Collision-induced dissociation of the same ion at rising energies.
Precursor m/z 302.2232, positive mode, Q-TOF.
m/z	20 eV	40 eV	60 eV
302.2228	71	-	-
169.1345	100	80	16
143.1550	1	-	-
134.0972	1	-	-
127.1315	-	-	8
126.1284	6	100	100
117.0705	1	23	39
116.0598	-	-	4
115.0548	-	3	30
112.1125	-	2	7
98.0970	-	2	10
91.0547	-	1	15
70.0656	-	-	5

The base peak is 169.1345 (C9H17N2O+) when the collision energy is low and 126.1284 (C8H16N+) when it is high.
Which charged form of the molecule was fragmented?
[M+H]+
Key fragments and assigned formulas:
169.1345 C9H17N2O+, 126.1284 C8H16N+, 117.0705 C9H9+, 115.0548 C9H7+, 98.0970 C6H12N+, 91.0547 C7H7+
Formula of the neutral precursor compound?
C18H27N3O
Translate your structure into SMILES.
O=C(NCCC1CCN(C)CC1)NC1Cc2ccccc2C1
